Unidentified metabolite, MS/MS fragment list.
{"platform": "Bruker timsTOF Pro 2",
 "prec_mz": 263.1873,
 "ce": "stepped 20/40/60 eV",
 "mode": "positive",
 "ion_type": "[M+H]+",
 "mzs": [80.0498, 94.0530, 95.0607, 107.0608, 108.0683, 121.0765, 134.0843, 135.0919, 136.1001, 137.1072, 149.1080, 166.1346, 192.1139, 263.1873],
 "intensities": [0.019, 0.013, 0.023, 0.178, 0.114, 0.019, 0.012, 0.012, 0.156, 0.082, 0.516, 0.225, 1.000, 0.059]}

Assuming [M+H]+, subtracting the adduct gives 263.1873 - 1.0073 = 262.1800 Da for the neutral.
How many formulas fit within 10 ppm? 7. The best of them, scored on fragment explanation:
C14H22N4O +2.5 ppm, 97%
C14H30S2 +4.3 ppm, 0%
C7H19FN10 +8.4 ppm, 46%
Note: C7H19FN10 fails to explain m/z 192.1139, but C14H22N4O accounts for it as C10H14N3O+.
C14H22N4O (+2.5 ppm, RDBE 6) gives the best fit to the product ions.
Assigned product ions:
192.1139 C10H14N3O+, loss of C4H9N
166.1346 C9H16N3+, loss of C5H7NO
149.1080 C9H13N2+, loss of C5H10N2O
137.1072 C8H13N2+, loss of C6H10N2O
136.1001 C8H12N2+, loss of C6H11N2O
108.0683 C6H8N2+, loss of C8H15N2O
107.0608 C6H7N2+, loss of C8H16N2O
Suggested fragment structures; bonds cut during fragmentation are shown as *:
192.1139 *C(=O)NCCc1cn2c(n1)CCCC2
166.1346 *NCCc1cn2c(n1)CCCC2
149.1080 *CCc1cn2c(n1)CCCC2
137.1072 *Cc1cn2c(n1)CCCC2
Annotation: O=C(NCCc1cn2c(n1)CCCC2)NCC1CC1, C14H22N4O
